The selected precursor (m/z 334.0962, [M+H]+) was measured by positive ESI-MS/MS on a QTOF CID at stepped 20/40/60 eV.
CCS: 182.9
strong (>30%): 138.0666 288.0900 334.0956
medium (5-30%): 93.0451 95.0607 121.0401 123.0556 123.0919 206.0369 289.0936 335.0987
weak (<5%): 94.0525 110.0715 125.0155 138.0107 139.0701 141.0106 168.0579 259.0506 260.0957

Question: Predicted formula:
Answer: C16H16ClN3O3
Question: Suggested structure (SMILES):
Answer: CCC(NC(=O)c1cnnc(C)c1)(C(=O)O)c1ccc(Cl)cc1
